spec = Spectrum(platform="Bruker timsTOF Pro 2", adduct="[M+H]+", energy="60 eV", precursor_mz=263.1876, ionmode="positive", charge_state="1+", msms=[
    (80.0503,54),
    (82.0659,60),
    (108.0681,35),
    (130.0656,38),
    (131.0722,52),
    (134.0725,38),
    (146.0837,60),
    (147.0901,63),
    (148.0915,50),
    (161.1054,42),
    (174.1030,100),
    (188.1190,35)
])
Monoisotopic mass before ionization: 262.1794. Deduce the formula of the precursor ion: C14H23N4O+. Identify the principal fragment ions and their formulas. 188.1190 C11H14N3+; 174.1030 C10H12N3+; 147.0901 C9H11N2+; 146.0837 C9H10N2+; 134.0725 C7H8N3+; 108.0681 C6H8N2+; 82.0659 C5H8N+; 80.0503 C5H6N+. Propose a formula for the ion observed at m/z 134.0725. C7H8N3+. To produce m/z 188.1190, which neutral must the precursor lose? C3H9NO. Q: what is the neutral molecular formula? C14H22N4O. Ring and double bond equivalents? 6. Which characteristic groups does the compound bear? alcohol; tertiary amine; aniline nitrogen; pyrrolidine; pyrimidine. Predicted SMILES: CC1CN(c2ncnc3c2CN(C)CC3)CC1CO. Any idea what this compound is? rac-[(3R,4R)-4-methyl-1-{6-methyl-5H,6H,7H,8H-pyrido[4,3-d]pyrimidin-4-yl}pyrrolidin-3-yl]methanol.
